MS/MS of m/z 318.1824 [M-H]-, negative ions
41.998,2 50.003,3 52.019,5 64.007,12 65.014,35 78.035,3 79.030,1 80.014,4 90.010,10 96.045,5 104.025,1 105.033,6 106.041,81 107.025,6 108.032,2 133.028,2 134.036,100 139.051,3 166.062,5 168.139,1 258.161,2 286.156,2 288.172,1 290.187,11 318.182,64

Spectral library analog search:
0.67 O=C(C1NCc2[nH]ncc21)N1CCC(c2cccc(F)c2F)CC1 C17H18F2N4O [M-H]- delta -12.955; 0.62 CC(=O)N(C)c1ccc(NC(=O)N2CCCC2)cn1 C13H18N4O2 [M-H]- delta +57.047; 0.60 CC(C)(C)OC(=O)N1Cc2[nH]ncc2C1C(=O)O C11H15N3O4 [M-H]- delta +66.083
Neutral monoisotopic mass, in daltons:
319.1896
Formulas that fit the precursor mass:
C17H25N3O3 (+0.3 ppm), C10H25N9OS (-1.9 ppm), C14H26FN3O4 (-3.3 ppm), C11H26N7O2P (+3.5 ppm); 8 CHNOPSFCl formulas within 5 ppm
Which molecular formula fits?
C17H25N3O3
Which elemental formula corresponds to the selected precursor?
C17H24N3O3-
Exercise: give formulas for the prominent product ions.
290.187 C16H24N3O2-; 166.062 C7H8N3O2-; 134.036 C6H4N3O-; 107.025 C5H3N2O-; 106.041 C5H4N3-; 105.033 C5H3N3-; 65.014 C3HN2-; 64.007 C3N2-
Total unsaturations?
7
What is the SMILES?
COC(=O)C1c2cn[nH]c2CN1C(=O)CCC1CCCCCC1
MS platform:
Orbitrap ID-X, MSn scans merged into one pseudo-MS2
Energy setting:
NCE 20/40/45/60 merged
